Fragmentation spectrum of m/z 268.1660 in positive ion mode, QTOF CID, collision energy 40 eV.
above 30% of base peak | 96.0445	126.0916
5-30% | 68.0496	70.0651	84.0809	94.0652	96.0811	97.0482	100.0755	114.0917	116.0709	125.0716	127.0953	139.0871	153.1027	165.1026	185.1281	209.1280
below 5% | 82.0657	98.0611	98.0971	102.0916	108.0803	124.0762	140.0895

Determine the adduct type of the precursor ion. [M+H]+
Anyone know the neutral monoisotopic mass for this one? 267.1583
What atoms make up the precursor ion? C13H22N3O3+
For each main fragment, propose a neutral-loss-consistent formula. 185.1281 C9H17N2O2+; 139.0871 C7H11N2O+; 126.0916 C7H12NO+; 125.0716 C6H9N2O+; 96.0445 C5H6NO+; 84.0809 C5H10N+; 70.0651 C4H8N+; 68.0496 C4H6N+
Any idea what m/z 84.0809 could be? C5H10N+
Which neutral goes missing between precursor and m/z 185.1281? C4H5NO
Q: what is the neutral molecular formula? C13H21N3O3
What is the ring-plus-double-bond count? 5
Moieties: amide, tertiary amine
Suggested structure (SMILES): CC(=O)NCC1CN(Cc2cc(C)no2)CCCO1
Known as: N-({4-[(3-methyl-1,2-oxazol-5-yl)methyl]-1,4-oxazepan-2-yl}methyl)acetamide
